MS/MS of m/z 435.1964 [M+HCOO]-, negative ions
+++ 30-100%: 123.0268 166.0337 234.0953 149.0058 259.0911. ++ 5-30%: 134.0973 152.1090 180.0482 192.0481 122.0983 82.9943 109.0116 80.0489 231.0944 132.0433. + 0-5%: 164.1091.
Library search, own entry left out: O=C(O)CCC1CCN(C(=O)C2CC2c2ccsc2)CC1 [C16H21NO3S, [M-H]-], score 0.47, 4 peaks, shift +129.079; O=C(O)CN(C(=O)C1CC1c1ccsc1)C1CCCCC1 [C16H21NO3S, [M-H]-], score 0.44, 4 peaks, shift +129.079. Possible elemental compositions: C21H30N2O3S (+1.2 ppm), C11H31N6O7P (-2.5 ppm), C16H28ClFN6O2 (+9.1 ppm); 81 CHNOPSFCl formulas within 10 ppm. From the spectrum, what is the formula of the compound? C21H30N2O3S. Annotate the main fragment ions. 259.0911 C14H15N2OS-; 234.0953 C13H16NOS-; 166.0337 C8H8NOS-; 149.0058 C8H5OS-; 123.0268 C7H7S-. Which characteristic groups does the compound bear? amide; alcohol; piperidine; thiophene. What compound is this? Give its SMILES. CC(C)(O)CC(=O)NC1(C2CCN(C(=O)C3CC3c3ccsc3)CC2)CC1. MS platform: Bruker timsTOF Pro 2. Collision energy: 60 eV. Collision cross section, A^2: 201.6.
